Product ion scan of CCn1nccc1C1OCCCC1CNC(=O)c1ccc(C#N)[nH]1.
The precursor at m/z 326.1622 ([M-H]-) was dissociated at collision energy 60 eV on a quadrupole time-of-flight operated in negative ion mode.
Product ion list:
HIGH [>30%]: 91.031 [C5H3N2-] | MID [5-30%]: 89.015 [C5HN2-],90.023 [C5H2N2-] | LOW [<5%]: 64.021 [C4H2N-]
Ion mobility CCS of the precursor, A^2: 179.5
